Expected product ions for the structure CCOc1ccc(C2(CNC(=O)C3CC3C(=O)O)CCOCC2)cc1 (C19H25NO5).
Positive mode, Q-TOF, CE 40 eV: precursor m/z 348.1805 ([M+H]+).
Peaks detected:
# large
145.0649 [C10H9O+]; 173.0960 [C12H13O+]
# medium
107.0485 [C7H7O+]; 112.0392 [C5H6NO2+]; 113.0231 [C5H5O3+]; 135.0810 [C9H11O+]; 147.0799 [C10H11O+]; 201.1277 [C14H17O+]
Ion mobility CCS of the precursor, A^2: 182.9
